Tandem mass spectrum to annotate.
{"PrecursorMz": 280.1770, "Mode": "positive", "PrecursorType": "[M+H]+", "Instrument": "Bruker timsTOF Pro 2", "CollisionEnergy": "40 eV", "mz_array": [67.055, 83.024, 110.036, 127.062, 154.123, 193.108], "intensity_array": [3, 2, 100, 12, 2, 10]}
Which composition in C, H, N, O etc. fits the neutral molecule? C13H21N5O2. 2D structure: Cn1ncc(C(=O)NC2CCCC2N2CCC(O)C2)n1.
